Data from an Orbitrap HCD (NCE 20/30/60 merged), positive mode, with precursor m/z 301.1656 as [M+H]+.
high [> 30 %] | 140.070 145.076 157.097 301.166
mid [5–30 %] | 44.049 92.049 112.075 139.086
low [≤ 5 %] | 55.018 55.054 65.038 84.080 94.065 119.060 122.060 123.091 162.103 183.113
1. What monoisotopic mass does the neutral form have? 300.1586
2. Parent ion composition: C16H21N4O2+
3. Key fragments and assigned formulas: 157.097 C7H13N2O2+; 145.076 C9H9N2+; 140.070 C7H10NO2+; 139.086 C7H11N2O+; 92.049 C6H6N+
4. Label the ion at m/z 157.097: C7H13N2O2+
5. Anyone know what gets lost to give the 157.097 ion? C9H8N2
6. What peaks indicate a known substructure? 84.080 = tetrahydropyridinium (piperidine type)
7. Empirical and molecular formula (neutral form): C16H20N4O2
8. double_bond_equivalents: 9
9. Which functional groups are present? amide; lactam; benzene ring; imidazole
10. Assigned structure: CC(NC(=O)C1CCN(C)C(=O)C1)c1nc2ccccc2[nH]1
